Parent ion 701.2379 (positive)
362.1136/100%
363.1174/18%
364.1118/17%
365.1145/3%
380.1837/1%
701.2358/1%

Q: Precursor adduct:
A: [2M+Na]+
Q: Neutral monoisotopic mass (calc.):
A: 339.1237
Q: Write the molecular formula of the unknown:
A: C17H22ClNO4
Q: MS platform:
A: Bruker timsTOF Pro 2
Q: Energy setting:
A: 20 eV
Q: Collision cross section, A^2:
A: 258.9
